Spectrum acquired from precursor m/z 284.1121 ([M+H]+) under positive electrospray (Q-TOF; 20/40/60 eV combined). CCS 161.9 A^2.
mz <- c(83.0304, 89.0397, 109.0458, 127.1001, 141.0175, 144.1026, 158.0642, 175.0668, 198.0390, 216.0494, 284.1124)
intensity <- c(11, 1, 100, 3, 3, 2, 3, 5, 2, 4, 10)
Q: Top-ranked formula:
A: C14H18FNO2S
Q: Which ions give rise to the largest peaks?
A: 216.0494 C9H11FNO2S+, 175.0668 C7H13NO2S+, 141.0175 C7H6FS+, 109.0458 C7H6F+
Q: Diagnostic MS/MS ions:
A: 109.0458 = fluorobenzyl
Q: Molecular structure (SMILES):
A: O=C(CS(=O)Cc1cccc(F)c1)NC1CCCC1
